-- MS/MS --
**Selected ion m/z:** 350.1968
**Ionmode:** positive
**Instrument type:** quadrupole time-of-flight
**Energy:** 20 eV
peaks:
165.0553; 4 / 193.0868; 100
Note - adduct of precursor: [M+H]+. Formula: C19H27NO5. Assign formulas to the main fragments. 193.0868 C11H13O3+; 165.0553 C9H9O3+. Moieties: ester, amide, benzene ring. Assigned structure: c1c(C(=O)OCC(=O)N2CCCCCC2)ccc(OCC)c1OCC. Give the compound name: 2-(azepan-1-yl)-2-oxoethyl 3,4-diethoxybenzoate.
